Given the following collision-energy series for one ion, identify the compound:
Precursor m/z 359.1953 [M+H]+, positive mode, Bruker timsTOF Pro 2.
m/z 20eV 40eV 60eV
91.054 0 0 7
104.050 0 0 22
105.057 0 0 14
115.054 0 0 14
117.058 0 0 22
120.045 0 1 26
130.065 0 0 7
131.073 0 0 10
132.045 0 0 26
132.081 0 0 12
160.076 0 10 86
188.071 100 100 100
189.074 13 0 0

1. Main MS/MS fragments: 188.071 C11H10NO2+; 160.076 C10H10NO+; 132.081 C9H10N+; 132.045 C8H6NO+; 120.045 C7H6NO+; 117.058 C8H7N+; 115.054 C9H7+; 104.050 C7H6N+
2. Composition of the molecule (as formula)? C20H26N2O4
3. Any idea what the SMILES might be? CC1CC(C)CN(C(=O)COC(=O)c2ccc(N3CCCC3=O)cc2)C1
4. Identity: 2-(3,5-dimethylpiperidin-1-yl)-2-oxoethyl 4-(2-oxopyrrolidin-1-yl)benzoate
